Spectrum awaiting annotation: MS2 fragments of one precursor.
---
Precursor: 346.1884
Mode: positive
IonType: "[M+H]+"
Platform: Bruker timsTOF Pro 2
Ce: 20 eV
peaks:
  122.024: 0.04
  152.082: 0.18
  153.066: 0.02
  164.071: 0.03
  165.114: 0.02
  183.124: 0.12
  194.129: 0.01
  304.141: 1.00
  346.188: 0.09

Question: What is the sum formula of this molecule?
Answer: C17H23N5O3
Question: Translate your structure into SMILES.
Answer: c1n[nH]c(C2CCOC2CN(C)C(=O)c2cccnc2OC(C)C)n1
